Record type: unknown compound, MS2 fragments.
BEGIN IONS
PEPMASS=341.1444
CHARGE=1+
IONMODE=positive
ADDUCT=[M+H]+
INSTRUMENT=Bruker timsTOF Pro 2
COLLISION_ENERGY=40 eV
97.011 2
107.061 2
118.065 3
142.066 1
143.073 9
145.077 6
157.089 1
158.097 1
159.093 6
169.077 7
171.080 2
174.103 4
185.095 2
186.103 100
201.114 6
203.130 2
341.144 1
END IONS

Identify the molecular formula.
C18H20N4OS
Top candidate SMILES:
n1(-c2ccc(CNC(=O)CCc3ccsc3)cn2)nc(C)cc1C
